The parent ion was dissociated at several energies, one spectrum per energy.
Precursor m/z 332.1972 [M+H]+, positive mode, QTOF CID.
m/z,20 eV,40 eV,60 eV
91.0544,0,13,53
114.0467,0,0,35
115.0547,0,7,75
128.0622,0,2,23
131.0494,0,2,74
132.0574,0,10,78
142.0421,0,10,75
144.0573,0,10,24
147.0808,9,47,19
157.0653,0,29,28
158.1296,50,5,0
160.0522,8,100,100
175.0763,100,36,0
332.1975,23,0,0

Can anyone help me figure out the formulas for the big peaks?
175.0763 C11H11O2+, 158.1296 C7H16N3O+, 157.0653 C11H9O+, 147.0808 C10H11O+, 131.0494 C9H7O+, 128.0622 C10H8+, 115.0547 C9H7+, 114.0467 C9H6+
Molecular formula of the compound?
C18H25N3O3
SMILES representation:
COc1ccc(C2CC2C(=O)N2CCN(C(=O)N(C)C)CC2)cc1
